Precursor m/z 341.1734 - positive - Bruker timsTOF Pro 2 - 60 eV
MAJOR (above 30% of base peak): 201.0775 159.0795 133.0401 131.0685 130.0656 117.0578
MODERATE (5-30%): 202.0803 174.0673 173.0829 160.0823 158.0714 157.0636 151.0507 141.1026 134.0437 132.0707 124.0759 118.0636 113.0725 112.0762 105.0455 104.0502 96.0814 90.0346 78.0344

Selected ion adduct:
[M+H]+
What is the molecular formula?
C17H20N6O2
m/z 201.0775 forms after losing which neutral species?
C7H12N2O
Putative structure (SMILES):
O=C1CC2(CCN(C(=O)NCc3ccnc(-n4cccn4)c3)C2)CN1
